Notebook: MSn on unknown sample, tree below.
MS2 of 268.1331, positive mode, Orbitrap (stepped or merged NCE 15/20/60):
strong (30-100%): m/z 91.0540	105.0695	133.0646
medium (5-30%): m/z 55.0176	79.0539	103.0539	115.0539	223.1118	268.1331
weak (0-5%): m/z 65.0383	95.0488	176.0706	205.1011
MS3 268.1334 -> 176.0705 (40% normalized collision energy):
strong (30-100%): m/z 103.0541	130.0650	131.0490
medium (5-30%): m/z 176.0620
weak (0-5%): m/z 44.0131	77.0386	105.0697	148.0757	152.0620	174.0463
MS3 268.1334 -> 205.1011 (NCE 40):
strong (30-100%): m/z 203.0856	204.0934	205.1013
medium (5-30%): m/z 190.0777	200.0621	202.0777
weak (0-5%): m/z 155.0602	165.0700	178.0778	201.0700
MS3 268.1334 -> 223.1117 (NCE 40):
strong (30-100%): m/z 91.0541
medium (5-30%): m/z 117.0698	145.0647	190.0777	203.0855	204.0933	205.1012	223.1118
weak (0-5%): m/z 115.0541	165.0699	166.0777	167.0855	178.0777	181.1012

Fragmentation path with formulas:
C17H18NO2+ -(C7H8)-> C10H10NO2+
C17H18NO2+ -(CH3NO)-> C16H15O+
In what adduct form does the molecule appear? [M+H]+
Best-fit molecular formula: C17H17NO2
2D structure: O=C(NCc1ccccc1)C1OCCc2ccccc21
